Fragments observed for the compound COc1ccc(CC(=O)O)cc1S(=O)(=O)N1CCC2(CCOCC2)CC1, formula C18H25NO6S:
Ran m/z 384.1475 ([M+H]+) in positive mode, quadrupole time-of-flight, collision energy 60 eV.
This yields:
67.054:7 C5H7+
77.039:81 C6H5+
79.054:100 C6H7+
81.070:17 C6H9+
82.065:61 C5H8N+
89.039:72 C7H5+
91.055:93 C7H7+
94.041:6
95.049:23 C6H7O+
96.081:26 C6H10N+
105.034:27 C7H5O+
107.050:61 C7H7O+
109.065:16 C7H9O+
110.097:18 C7H12N+
119.049:18 C8H7O+
123.045:10 C7H7O2+
124.112:12 C8H14N+
126.092:9 C7H12NO+
135.045:24 C8H7O2+
154.124:25 C9H16NO+
Collision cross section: 189.7
